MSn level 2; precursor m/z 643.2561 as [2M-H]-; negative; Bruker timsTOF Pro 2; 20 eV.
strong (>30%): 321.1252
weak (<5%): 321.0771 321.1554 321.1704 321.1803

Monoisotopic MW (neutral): 322.1317. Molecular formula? C19H18N2O3. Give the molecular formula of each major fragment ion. 321.1252 C19H17N2O3-.
